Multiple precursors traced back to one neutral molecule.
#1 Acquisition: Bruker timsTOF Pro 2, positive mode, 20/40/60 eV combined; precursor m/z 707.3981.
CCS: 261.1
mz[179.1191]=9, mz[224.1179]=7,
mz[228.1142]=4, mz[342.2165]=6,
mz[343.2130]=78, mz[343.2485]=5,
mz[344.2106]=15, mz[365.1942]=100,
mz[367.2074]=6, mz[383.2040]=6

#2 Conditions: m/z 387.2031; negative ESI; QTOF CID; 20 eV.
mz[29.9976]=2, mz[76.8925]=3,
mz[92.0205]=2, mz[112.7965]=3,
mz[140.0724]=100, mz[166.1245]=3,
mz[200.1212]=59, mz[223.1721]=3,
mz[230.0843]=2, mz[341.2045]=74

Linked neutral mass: 342.2044 from 707.3981 as [2M+Na]+, 342.2049 from 387.2031 as [M+HCOO]-
- Which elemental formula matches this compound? C19H26N4O2
- Fragment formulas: from the [2M+Na]+ precursor, 365.1942 C19H26N4NaO2+, 228.1142 C13H14N3O+
- Report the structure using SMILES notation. CC(C)n1nc(-c2ccccc2)cc1NC(=O)NC1CCCCC1O
- Putative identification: 1-[(1R,2R)-2-hydroxycyclohexyl]-3-[3-phenyl-1-(propan-2-yl)-1H-pyrazol-5-yl]urea
